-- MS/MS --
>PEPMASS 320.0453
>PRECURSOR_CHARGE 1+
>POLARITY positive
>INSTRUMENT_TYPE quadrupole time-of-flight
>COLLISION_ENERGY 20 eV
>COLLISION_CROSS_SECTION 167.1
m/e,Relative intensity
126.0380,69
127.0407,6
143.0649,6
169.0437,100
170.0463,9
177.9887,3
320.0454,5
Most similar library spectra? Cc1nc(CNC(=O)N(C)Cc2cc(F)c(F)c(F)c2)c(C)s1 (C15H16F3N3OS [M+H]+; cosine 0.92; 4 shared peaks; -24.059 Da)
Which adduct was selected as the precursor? [M+H]+
Molecular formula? C10H11F2N5OS2
SMILES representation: Cc1csc(C(C)NC(=O)Nc2nnc(C(F)F)s2)n1
